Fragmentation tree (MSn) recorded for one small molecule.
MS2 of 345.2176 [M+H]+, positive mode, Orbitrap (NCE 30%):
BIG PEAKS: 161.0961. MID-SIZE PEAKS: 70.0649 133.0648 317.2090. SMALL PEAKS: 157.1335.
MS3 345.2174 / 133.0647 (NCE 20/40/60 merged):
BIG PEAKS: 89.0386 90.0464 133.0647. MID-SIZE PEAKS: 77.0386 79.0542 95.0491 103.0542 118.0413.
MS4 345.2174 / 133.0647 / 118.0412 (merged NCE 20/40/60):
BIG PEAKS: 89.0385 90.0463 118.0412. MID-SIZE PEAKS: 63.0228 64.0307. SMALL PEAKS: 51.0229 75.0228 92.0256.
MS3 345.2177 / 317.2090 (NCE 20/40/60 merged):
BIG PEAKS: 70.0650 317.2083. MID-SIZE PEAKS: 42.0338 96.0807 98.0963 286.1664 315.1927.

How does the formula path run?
C20H29N2O3+, minus C11H20N2O2 gives C9H9O+, minus CH3 gives C8H6O+
C20H29N2O3+, minus N2 gives C20H29O3+
Question: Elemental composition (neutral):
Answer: C20H28N2O3
Question: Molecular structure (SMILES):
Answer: COc1ccc(C2(C(=O)N3CCC(N(C)C(C)=O)CC3)CCC2)cc1
